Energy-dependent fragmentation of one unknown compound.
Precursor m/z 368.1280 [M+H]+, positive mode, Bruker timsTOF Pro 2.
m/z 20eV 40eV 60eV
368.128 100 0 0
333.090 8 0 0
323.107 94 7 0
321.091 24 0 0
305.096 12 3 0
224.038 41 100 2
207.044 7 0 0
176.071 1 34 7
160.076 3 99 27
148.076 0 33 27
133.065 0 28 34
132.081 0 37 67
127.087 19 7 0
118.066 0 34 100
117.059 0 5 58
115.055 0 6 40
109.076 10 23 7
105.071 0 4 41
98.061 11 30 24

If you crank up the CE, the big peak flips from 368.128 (C16H22N3O5S+) to 118.066 (C8H8N+).
Formula	C16H21N3O5S
Name	4-hydroxy-1-[(2-oxo-2,3,4,5-tetrahydro-1H-1-benzazepin-7-yl)sulfonyl]piperidine-4-carboxamide
Smiles	NC(=O)C1(O)CCN(S(=O)(=O)c2ccc3c(c2)CCCC(=O)N3)CC1
